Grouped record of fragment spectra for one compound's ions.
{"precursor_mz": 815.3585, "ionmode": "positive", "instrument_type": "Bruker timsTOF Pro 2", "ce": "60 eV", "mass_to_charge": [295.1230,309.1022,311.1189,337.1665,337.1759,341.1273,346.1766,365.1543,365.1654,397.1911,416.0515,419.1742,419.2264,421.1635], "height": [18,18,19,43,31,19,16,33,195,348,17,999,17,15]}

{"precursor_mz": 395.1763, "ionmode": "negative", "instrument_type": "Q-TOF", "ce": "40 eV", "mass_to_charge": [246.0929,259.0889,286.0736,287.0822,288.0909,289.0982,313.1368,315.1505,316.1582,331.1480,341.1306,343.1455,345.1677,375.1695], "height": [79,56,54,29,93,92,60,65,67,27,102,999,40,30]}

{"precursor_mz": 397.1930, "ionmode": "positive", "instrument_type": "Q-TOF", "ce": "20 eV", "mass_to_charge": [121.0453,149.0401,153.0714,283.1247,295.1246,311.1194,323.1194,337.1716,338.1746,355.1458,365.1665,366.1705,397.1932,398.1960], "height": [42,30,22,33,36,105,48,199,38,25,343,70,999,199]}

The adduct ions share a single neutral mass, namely 396.1846 from 815.3585 as [2M+Na]+, 396.1836 from 395.1763 as [M-H]-, 396.1857 from 397.1930 as [M+H]+.
Molecular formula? C23H25FN2O3. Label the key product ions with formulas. from the [M+H]+ precursor, 365.1665 C22H22FN2O2+; 337.1716 C21H22FN2O+; 323.1194 C19H16FN2O2+; 311.1194 C18H16FN2O2+; 121.0453 C8H6F+. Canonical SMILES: c1cccc(C(C)(OC)C(=O)Nc2ccc3c(c2)CCC(=O)N3CC2CC2)c1F.
